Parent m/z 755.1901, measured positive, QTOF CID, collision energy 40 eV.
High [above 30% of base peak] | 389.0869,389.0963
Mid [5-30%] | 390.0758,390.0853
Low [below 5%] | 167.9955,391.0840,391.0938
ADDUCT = [2M+Na]+
NEUTRAL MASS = 366.0998
FORMULA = C15H18N4O5S
